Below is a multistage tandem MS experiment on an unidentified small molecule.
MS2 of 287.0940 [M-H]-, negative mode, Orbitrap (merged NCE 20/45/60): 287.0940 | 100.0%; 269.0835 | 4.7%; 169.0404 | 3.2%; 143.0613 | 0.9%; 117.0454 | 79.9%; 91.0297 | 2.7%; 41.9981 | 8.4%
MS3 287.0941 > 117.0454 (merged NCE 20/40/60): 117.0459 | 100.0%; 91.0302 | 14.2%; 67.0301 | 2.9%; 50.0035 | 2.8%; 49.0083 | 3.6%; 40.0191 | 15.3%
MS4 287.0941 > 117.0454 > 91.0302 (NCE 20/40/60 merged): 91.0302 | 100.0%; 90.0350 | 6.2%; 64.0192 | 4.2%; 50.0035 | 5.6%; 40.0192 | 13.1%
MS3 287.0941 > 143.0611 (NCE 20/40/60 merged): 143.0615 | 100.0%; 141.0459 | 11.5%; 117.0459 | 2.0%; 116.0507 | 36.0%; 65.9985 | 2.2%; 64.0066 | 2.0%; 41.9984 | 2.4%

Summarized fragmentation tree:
C17H11N4O- -(C10H6N2O)-> C7H5N2- -(C2H2)-> C5H3N2-
C17H11N4O- -(C8H4N2O)-> C9H7N2-
- Molecular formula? C17H12N4O
- What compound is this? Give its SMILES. c12ccc(C(=O)Nc3cnc4ccccc4c3)cn1ccn2
